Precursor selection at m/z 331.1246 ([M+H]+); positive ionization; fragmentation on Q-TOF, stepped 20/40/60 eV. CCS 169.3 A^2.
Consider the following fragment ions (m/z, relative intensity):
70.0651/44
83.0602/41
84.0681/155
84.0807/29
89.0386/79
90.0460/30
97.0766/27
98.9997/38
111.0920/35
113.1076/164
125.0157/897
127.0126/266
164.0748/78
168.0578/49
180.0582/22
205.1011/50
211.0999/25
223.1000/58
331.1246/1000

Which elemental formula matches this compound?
C15H23ClN2O2S
What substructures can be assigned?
tertiary amine, benzene ring, piperazine, aryl chloride
Name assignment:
1-[(2-chlorophenyl)methyl]-4-[2-(ethanesulfonyl)ethyl]piperazine
Any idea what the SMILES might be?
CCS(=O)(=O)CCN1CCN(Cc2ccccc2Cl)CC1
